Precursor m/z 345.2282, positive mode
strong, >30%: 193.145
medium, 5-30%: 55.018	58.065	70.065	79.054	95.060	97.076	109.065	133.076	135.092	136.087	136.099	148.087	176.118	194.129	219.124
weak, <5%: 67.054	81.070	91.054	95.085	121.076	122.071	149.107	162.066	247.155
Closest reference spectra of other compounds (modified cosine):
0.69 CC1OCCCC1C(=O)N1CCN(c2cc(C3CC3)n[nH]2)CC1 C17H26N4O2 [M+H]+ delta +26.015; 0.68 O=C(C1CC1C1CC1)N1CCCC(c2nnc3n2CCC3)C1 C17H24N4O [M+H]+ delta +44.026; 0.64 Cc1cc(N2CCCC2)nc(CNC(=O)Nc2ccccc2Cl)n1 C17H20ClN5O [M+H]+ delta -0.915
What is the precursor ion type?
[M+H]+
Which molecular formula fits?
C19H28N4O2
Which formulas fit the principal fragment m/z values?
219.124 C11H15N4O+, 193.145 C10H17N4+, 176.118 C10H14N3+, 136.099 C8H12N2+, 136.087 C7H10N3+, 135.092 C8H11N2+, 95.060 C5H7N2+, 79.054 C6H7+
What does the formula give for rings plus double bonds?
8
What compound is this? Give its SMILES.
CN1CCN(c2ccnc(NC(=O)C3CC3C3CCOCC3)c2)CC1
Instrument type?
Orbitrap ID-X
CE:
60% (normalized)
